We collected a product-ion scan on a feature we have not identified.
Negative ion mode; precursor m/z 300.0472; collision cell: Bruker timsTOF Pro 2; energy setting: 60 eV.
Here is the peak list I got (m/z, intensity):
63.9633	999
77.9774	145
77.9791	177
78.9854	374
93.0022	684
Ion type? [M-H]-
Neutral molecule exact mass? 301.0539
Precursor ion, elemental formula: C13H15ClNO3S-
Empirical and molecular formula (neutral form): C13H16ClNO3S
Can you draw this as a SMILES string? CS(=O)(=O)CCNC(=O)C1(c2cccc(Cl)c2)CC1
